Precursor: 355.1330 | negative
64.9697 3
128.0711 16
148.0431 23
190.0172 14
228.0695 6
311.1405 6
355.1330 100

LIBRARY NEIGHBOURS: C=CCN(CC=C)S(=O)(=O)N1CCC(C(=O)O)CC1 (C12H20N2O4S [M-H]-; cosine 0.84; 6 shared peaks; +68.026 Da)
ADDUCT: [M-H]-
FORMULA: C16H24N2O5S
FRAGMENTS: 228.0695 C10H14NO3S-, 190.0172 C6H8NO4S-, 148.0431 C5H10NO2S-, 128.0711 C6H10NO2-, 64.9697 HO2S-
SMILES: COCCN(Cc1ccccc1)S(=O)(=O)N1CCC(C(=O)O)CC1
INSTRUMENT: Orbitrap ID-X
COLLISION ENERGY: 20% (normalized)
